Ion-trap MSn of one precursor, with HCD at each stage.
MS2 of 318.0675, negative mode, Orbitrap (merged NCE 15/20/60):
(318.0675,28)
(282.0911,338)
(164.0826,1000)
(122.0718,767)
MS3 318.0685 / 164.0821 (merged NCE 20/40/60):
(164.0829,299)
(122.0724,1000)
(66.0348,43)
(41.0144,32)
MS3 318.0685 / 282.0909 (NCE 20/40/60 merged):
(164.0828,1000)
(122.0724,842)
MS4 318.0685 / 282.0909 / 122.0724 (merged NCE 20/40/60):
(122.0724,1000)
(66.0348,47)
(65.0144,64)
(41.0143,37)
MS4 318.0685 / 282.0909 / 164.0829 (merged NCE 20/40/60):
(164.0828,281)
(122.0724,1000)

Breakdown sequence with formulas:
C12H17ClN3O3S-, minus C4H7ClO2S gives C8H10N3O-
C12H17ClN3O3S-, minus ClH gives C12H16N3O3S-, minus C6H8O3S gives C6H8N3-
C12H17ClN3O3S-, minus ClH gives C12H16N3O3S-, minus C4H6O2S gives C8H10N3O-
1. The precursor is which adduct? [M+Cl]-
2. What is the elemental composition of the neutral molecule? C12H17N3O3S
3. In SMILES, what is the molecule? CC(=O)Nc1cc(C2CC2)nn1C1CCS(=O)(=O)C1
